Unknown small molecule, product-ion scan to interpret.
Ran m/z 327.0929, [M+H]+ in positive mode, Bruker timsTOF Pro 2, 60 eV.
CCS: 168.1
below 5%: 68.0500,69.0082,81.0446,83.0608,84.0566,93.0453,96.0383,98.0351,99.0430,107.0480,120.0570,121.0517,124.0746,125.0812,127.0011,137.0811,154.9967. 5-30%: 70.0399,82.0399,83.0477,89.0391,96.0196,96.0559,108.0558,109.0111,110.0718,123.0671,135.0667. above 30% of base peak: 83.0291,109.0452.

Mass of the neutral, [M+H]+ basis: 327.0929 - 1.0073 = 326.0856 Da
Taking C13H15FN4O3S from the 82 candidates at 10 ppm (+2.3 ppm error, RDBE 8).
So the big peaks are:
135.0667 C6H7N4+, loss of C7H9FO3S
110.0718 C5H8N3+, loss of C8H8FNO3S
109.0452 C7H6F+, loss of C6H10N4O3S; fluorobenzyl
96.0196 C3H2N3O+, loss of C10H14FNO2S
82.0399 C3H4N3+, loss of C10H12FNO3S
These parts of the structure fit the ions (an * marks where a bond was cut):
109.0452 *c1cc(F)ccc1C
96.0196 *OC(*)c1ncn[nH]1
82.0399 *C(*)c1ncn[nH]1
Spectrum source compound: S(=O)(=O)(NC1CCOC1c1ncn[nH]1)c1cc(F)ccc1C, C13H15FN4O3S.
